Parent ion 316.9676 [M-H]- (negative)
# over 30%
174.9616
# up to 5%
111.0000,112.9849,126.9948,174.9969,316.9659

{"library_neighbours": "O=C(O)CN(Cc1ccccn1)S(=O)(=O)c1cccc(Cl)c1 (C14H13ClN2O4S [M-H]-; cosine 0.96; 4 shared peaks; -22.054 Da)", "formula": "C10H8Cl2N4O2S", "groups": "sulfonamide, benzene ring, aryl chloride", "smiles": "O=S(=O)(NNc1ccc(Cl)nn1)c1ccc(Cl)cc1", "name": "4-chloro-N'-(6-chloro-3-pyridazinyl)benzenesulfonohydrazide", "instrument": "Orbitrap ID-X", "collision_energy": "30% (normalized)"}
